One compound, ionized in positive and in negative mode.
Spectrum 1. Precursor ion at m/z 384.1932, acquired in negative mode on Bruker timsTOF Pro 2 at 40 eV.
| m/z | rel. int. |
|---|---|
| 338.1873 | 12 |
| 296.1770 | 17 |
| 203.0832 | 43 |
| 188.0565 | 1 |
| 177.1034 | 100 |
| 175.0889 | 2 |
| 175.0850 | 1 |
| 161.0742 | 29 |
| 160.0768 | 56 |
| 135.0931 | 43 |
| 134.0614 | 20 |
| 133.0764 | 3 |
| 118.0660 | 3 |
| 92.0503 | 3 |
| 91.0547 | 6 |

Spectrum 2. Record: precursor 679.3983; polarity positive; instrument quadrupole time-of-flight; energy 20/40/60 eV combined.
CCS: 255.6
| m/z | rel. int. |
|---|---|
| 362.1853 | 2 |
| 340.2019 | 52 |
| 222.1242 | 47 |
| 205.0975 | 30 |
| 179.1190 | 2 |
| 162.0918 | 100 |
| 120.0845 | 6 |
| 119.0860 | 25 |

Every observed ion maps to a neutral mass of 339.1950 from 384.1932 as [M+HCOO]-, 339.1955 from 679.3983 as [2M+H]+.
Q: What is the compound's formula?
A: C20H25N3O2
Q: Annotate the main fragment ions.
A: from the [2M+H]+ precursor, 340.2019 C20H26N3O2+, 222.1242 C11H16N3O2+, 205.0975 C11H13N2O2+, 162.0918 C10H12NO+, 119.0860 C9H11+
Q: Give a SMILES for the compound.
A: CC(=O)Nc1cccc(C(C)NC(=O)NC(C)c2ccccc2C)c1
